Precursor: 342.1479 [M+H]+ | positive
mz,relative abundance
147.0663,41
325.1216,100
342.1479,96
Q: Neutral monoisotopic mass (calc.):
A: 341.1407
Q: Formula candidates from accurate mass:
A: C14H25ClFNO5 (+0.3 ppm), C18H20ClN5 (-0.3 ppm), C15H26ClF2NOS (+4.3 ppm), C10H18F3N7O3 (-5.0 ppm); 27 CHNOPSFCl formulas within 5 ppm
Q: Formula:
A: C18H20ClN5
Q: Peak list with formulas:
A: 325.1216 C18H18ClN4+, 147.0663 C7H7N4+
Q: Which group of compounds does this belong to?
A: Organoheterocyclic compounds > Piperidines > Benzylpiperidines
Q: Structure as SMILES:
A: N1(c2ncnc3[nH]ccc23)CCC(N)(Cc2ccc(Cl)cc2)CC1
Q: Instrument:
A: Orbitrap ID-X
Q: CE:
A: NCE 20%
